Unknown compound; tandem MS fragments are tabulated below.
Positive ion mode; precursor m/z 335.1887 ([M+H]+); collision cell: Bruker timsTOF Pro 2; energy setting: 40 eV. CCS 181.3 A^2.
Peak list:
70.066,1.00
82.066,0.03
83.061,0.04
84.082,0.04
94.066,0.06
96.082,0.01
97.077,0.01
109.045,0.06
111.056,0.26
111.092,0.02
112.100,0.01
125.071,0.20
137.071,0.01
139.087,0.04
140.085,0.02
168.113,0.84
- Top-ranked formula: C17H23FN4O2
- SMILES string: CN(Cc1ccccc1F)C(=O)CN1CCC2C(C1)NC(=O)N2C
